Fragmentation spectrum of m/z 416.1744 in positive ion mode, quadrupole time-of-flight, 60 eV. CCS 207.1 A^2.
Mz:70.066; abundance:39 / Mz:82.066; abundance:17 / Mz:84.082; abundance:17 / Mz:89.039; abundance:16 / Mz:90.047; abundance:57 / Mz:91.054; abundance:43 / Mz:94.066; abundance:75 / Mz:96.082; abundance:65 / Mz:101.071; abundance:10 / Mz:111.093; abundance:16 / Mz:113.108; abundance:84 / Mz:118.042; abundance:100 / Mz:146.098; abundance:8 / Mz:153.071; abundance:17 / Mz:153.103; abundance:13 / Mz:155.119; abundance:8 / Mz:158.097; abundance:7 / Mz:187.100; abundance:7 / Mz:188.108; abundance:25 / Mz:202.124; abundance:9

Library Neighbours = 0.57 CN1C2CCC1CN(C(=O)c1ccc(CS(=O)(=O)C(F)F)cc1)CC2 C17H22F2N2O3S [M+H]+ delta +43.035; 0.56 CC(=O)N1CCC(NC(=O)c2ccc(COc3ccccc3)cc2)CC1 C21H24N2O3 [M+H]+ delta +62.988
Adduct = [M+H]+
Candidate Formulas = C16H29F3N3O2PS (+0.3 ppm), C22H26ClN3O3 (+2.1 ppm), C12H24ClF6N7 (-3.5 ppm); 124 CHNOPSFCl formulas within 10 ppm
Formula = C22H26ClN3O3
Fragments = 188.108 C12H14NO+, 113.108 C6H13N2+, 96.082 C6H10N+, 94.066 C6H8N+, 91.054 C7H7+, 90.047 C7H6+, 82.066 C5H8N+, 70.066 C4H8N+
Diagnostic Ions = 91.054 = benzyl/tropylium, 84.082 = tetrahydropyridinium (piperidine type)
Smiles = CNC(=O)CN1CCC(NC(=O)C(Oc2ccc(Cl)cc2)c2ccccc2)CC1
